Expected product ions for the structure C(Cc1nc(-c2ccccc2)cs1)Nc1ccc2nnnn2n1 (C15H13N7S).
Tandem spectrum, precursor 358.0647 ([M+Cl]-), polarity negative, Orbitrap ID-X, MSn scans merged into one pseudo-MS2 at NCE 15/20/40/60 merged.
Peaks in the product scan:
small peaks, below 5%: 239.0650 232.0882 147.0275 142.0663 79.0302 77.0146
mid-size peaks, 5-30%: 358.0648 186.0385 173.0304 135.0426 133.0117 117.0459 70.9961 57.9756
big peaks, above 30% of base peak: 322.0880 174.0382 78.0223
